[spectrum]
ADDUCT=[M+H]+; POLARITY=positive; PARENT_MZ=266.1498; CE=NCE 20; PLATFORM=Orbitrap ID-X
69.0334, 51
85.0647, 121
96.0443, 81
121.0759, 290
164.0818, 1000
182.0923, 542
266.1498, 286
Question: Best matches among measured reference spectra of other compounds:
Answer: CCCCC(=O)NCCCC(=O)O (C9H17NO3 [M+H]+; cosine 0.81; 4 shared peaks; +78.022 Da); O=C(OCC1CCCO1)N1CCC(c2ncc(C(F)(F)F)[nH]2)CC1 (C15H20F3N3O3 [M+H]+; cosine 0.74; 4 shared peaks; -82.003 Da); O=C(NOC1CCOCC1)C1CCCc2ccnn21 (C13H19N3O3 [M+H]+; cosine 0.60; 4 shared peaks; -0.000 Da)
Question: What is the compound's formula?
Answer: C13H19N3O3
Question: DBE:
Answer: 6
Question: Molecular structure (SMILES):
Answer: C1CCCC(ONC(=O)C2CCCn3nccc32)O1
